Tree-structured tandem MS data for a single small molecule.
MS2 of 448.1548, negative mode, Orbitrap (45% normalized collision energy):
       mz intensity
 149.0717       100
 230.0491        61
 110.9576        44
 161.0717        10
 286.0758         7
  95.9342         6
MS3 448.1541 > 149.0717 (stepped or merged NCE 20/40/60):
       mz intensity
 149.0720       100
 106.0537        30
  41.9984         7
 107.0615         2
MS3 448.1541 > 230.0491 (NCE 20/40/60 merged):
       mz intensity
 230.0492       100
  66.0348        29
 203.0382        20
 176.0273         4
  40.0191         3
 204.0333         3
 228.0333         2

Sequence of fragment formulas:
C24H23ClN5O2- -(C16H14ClN3O)-> C8H9N2O-
C24H23ClN5O2- -(C12H14N2O2)-> C12H9ClN3-
adduct: [M-H]-
formula: C24H24ClN5O2
smiles: CC(=O)Nc1ccc(NC(=O)C2CCCN(c3ccc(-c4ccc(Cl)cc4)nn3)C2)cc1
